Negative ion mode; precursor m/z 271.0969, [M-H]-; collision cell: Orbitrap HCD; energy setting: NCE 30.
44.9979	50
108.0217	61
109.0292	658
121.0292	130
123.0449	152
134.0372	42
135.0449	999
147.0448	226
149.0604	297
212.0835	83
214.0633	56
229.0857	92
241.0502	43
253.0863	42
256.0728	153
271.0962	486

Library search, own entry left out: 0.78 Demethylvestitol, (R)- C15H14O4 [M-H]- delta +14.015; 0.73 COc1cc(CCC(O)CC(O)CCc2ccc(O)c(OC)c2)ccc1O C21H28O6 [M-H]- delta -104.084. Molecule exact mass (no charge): 272.1049. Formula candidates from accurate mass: C14H18F2OS (-1.7 ppm), C16H16O4 (-2.5 ppm), C7H18FN4O4P (-2.9 ppm), C9H13FN6O3 (+3.2 ppm), C6H18Cl2N8 (+3.8 ppm); 13 CHNOPSFCl formulas within 5 ppm. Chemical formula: C16H16O4. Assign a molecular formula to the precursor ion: C16H15O4-. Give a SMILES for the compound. COc1ccc(C2COc3cc(O)ccc3C2)c(O)c1. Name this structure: (-)-Vestitol. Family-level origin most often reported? Fabaceae.
